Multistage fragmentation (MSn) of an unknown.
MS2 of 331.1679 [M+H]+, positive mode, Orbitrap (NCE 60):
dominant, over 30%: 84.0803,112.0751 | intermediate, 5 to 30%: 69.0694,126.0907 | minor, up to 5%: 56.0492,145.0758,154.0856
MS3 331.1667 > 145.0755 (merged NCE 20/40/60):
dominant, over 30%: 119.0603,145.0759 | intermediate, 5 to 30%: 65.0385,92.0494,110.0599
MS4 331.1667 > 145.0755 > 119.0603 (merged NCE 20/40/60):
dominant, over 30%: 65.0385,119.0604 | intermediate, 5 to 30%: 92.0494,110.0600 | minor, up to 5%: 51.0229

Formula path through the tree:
C15H27N2O4S+ -(C6H18O4S)-> C9H9N2+ -(C2H2)-> C7H7N2+
Formula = C15H26N2O4S
Smiles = CC(=O)N1CCCC(C(=O)N2CCC(C)(C)S(=O)(=O)CC2)C1
